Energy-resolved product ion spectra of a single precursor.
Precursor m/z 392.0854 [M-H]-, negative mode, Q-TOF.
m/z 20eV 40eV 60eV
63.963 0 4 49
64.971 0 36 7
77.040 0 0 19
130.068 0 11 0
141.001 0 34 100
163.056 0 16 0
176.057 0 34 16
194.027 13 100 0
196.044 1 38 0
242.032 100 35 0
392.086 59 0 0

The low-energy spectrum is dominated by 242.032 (C10H12NO2S2-), the high-energy spectrum by 141.001 (C6H5O2S-).
Deduce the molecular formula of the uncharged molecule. C16H19N5O3S2. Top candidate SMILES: CSCCC(NS(=O)(=O)c1ccccc1)c1nc(-c2ccn(C)n2)no1.
